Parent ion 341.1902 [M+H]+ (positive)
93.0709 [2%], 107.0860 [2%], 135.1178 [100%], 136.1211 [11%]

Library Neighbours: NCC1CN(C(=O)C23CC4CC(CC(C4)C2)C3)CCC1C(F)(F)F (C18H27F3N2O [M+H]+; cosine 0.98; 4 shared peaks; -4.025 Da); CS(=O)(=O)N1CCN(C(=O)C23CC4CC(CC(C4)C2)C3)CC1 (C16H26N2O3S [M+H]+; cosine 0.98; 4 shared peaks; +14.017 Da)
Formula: C17H28N2O3S
Fragments: 135.1178 C10H15+
Rdbe: 5
Smiles: CS(=O)(=O)N1CCCN(C(=O)C23CC4CC(CC(C4)C2)C3)CC1
Instrument: Bruker timsTOF Pro 2
Collision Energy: 40 eV
Ccs: 174.8
